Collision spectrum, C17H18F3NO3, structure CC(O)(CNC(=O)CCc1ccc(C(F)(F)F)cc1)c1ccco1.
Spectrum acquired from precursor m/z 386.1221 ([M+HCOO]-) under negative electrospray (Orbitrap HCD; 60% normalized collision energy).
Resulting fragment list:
```
m/z 41.9982, Int. 25 (CNO-);
m/z 44.9979, Int. 1000;
m/z 61.9882, Int. 184;
m/z 70.0296, Int. 41 (C3H4NO-);
m/z 72.0454, Int. 35 (C3H6NO-);
m/z 98.0247, Int. 36 (C4H4NO2-);
m/z 159.0427, Int. 32 (C8H6F3-);
m/z 171.0432, Int. 45 (C9H6F3-);
m/z 179.0317, Int. 29 (C10H5F2O-);
m/z 199.0381, Int. 79 (C10H6F3O-);
m/z 213.0527, Int. 23 (C11H8F3O-);
m/z 272.0910, Int. 87 (C13H13F3NO2-)
```
